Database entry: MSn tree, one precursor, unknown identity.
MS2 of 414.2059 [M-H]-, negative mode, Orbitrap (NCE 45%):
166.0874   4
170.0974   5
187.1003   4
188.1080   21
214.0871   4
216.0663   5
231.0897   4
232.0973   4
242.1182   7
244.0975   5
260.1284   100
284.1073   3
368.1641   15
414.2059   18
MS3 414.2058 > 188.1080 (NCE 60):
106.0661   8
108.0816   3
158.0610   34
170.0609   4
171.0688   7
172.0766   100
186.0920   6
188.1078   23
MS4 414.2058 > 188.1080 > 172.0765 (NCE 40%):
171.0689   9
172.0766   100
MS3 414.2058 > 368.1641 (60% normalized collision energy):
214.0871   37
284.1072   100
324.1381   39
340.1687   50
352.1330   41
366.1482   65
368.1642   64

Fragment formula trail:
C27H28NO3- -(C15H14O2)-> C12H14NO- -(CH4)-> C11H10NO-
C27H28NO3- -(C2H6O)-> C25H22NO2-
Formula: C27H29NO3
Smiles: CCOC(=O)C1=C(C)NC2=C(C(=O)CC(C)(C)C2)C1c1ccc(-c2ccccc2)cc1
Name: ITD-1
